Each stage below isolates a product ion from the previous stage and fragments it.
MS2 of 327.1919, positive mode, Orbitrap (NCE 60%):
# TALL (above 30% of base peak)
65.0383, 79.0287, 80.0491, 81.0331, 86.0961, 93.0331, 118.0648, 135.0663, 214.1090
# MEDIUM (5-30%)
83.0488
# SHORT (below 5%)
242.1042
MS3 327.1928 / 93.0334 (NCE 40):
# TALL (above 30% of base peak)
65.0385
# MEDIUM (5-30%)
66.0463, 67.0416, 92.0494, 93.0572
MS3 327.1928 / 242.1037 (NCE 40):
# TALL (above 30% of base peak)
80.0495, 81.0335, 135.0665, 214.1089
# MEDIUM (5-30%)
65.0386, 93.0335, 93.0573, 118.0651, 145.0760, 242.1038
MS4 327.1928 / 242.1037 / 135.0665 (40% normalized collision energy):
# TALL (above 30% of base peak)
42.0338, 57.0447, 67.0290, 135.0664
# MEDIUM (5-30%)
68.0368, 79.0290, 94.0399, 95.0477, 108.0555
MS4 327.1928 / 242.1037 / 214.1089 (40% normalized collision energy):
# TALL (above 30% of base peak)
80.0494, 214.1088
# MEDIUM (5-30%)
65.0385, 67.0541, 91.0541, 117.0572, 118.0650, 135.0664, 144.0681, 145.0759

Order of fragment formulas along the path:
C17H23N6O+, minus C11H18N6 gives C6H5O+
C17H23N6O+, minus C5H11N gives C12H12N5O+, minus C6H5NO gives C6H7N4+
C17H23N6O+, minus C5H11N gives C12H12N5O+, minus CO gives C11H12N5+
Note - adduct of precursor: [M+H]+
Suggest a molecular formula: C17H22N6O
Candidate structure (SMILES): Cc1nnc2ccc(NCC(c3ccco3)N3CCCCC3)nn12
